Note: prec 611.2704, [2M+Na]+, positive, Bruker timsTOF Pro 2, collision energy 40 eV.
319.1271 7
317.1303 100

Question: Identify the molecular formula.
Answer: C15H22N2O2S
Question: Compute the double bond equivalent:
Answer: 6
